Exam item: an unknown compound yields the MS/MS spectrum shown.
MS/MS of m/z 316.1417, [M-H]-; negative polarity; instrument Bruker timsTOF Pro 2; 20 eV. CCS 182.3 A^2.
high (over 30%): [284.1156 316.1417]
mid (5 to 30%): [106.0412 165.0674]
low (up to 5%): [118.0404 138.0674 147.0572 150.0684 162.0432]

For [M-H]- the neutral molecule weighs 316.1417 + 1.0073 = 317.1490.
Candidate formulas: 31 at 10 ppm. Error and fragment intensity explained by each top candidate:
C15H19N5O3 +0.6 ppm, 100%
C12H20FN5O4 -3.0 ppm, 100%
C10H20ClN9O +3.3 ppm, 100%
C9H20N9O2P +3.8 ppm, 100%
Rather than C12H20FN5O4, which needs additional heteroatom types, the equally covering C15H19N5O3 is selected (+0.6 ppm, RDBE 9).
Reading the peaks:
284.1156 C14H14N5O2-, loss of methanol (CH4O)
165.0674 C8H9N2O2-, loss of C7H9N3O
150.0684 C7H8N3O-, loss of C8H10N2O2
147.0572 C8H7N2O-, loss of C7H11N3O2
106.0412 C5H4N3-, loss of C10H14N2O3
Spectrum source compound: c1(OC)cc(C(=O)N2CC(OC)CC2c2ncn[nH]2)cc(C)n1, C15H19N5O3.
